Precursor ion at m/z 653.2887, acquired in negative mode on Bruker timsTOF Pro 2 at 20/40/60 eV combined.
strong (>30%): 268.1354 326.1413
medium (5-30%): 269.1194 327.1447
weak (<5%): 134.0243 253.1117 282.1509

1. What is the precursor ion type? [2M-H]-
2. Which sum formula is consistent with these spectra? C19H21NO4
3. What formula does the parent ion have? C38H41N2O8-
4. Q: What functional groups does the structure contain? carboxylic acid, amide, benzene ring
5. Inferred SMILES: c1(N(C)C(=O)Cc2cc(C)cc(C)c2)ccc(OCC(=O)O)cc1
